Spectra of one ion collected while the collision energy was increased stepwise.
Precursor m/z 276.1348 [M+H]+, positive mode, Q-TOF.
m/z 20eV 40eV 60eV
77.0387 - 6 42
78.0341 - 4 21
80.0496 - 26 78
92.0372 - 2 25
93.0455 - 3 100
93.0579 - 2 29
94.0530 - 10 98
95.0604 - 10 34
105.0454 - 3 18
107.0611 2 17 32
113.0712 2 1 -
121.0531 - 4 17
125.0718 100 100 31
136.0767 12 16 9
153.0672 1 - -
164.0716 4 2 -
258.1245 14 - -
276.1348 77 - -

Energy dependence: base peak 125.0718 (C6H9N2O+) at low CE -> 93.0455 (C5H5N2+) at high CE.
Peak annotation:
258.1245 C14H16N3O2+, 136.0767 C8H10NO+, 125.0718 C6H9N2O+, 121.0531 C7H7NO+, 107.0611 C6H7N2+, 105.0454 C6H5N2+, 95.0604 C5H7N2+, 94.0530 C5H6N2+
Deduce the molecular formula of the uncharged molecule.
C14H17N3O3
Translate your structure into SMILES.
COc1ccc(NC(=O)Cn2cc(CCO)cn2)cc1
Title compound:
2-[4-(2-hydroxyethyl)-1H-pyrazol-1-yl]-N-(4-methoxyphenyl)acetamide
